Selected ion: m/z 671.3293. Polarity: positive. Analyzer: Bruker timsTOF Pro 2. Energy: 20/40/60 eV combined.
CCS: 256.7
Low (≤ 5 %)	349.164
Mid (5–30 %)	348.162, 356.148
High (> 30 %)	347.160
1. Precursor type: [2M+Na]+
2. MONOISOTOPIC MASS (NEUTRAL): 324.1699
3. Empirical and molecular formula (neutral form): C17H20N6O
